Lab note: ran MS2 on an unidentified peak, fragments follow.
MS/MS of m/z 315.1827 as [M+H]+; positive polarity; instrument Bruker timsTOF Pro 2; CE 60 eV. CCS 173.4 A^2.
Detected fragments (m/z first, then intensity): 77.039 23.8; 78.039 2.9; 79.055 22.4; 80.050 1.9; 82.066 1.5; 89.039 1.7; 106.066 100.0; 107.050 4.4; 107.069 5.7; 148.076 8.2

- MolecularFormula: C17H22N4O2
- Resolved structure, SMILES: CC(=O)Nc1cccc(CN2CCC(c3nc(C)no3)CC2)c1
- Name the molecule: N-(3-{[4-(3-methyl-1,2,4-oxadiazol-5-yl)piperidin-1-yl]methyl}phenyl)acetamide
